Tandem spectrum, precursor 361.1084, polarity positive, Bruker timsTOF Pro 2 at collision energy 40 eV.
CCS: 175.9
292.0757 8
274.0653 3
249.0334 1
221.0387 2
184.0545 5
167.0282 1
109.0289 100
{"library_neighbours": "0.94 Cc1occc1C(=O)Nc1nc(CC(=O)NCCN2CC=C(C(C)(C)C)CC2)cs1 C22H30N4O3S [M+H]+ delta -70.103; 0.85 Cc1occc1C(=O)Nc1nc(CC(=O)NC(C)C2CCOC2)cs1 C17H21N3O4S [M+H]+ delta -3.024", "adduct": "[M+H]+", "formula": "C15H16N6O3S", "fragments": "292.0757 C13H14N3O3S+; 184.0545 C7H10N3OS+; 109.0289 C6H5O2+", "smiles": "Cc1occc1C(=O)Nc1nc(CC(=O)NCCn2ccnn2)cs1"}
